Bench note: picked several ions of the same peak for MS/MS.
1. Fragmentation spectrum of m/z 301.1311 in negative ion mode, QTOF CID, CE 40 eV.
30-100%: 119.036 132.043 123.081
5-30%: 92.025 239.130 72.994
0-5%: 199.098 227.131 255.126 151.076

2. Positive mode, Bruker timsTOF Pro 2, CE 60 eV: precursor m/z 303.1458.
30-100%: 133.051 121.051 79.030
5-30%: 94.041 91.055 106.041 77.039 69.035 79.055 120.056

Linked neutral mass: 302.1384 from 301.1311 as [M-H]-; 302.1385 from 303.1458 as [M+H]+
{"formula": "C15H18N4O3", "fragments": "from the [M-H]- precursor, 239.130 C14H15N4-, 132.043 C8H6NO-, 123.081 C8H11O-, 119.036 C5H3N4-, 92.025 C4H2N3-", "smiles": "N#Cc1cncnc1N1CCC(C2CCC(C(=O)O)O2)CC1"}
